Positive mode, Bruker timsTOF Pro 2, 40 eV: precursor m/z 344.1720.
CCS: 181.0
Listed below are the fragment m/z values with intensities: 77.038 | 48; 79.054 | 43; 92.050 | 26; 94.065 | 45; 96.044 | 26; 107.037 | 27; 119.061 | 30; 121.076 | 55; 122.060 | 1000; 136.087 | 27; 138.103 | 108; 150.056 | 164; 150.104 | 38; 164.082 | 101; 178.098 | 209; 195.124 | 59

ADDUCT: [M+H]+
NEUTRAL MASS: 343.1644
PRECURSOR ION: C17H22N5O3+
FRAGMENTS: 178.098 C9H12N3O+, 164.082 C8H10N3O+, 150.056 C8H8NO2+, 138.103 C7H12N3+, 122.060 C7H8NO+
FORMULA: C17H21N5O3
RDBE: 10
GROUPS: amide; lactam; methoxy; pyridine; pyrazole
SMILES: COc1cccc(CC(=O)NC2CC(=O)N(C)C2c2ccnn2C)n1
NAME: 2-(6-methoxypyridin-2-yl)-N-[(2R,3R)-1-methyl-2-(1-methyl-1H-pyrazol-5-yl)-5-oxopyrrolidin-3-yl]acetamide
